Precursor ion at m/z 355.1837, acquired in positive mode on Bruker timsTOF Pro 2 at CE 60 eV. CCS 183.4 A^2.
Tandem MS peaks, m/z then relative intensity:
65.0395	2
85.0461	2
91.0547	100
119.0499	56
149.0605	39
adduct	[M+H]+
neutral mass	354.1755
precursor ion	C18H25F2N2O3+
fragments	91.0547 C7H7+
diagnostic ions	91.0547 = benzyl/tropylium
formula	C18H24F2N2O3
rdbe	7
groups	urea; benzene ring
name	3-[1-(1,3-dioxaindan-5-yl)ethyl]-1-[1-(4,4-difluorocyclohexyl)ethyl]urea
smiles	CC(NC(=O)NC(C)C1CCC(F)(F)CC1)c1ccc2c(c1)OCO2
